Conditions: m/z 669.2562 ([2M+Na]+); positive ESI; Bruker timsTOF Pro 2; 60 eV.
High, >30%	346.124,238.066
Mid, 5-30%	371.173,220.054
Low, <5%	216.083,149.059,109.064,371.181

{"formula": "C17H19F2NO3", "precursor_ion": "C34H38F4N2NaO6+", "smiles": "O=C(O)CCN(Cc1cccc(F)c1F)C(=O)C1C2CCCC21", "name": "3-(1-{bicyclo[3.1.0]hexan-6-yl}-N-[(2,3-difluorophenyl)methyl]formamido)propanoic acid"}
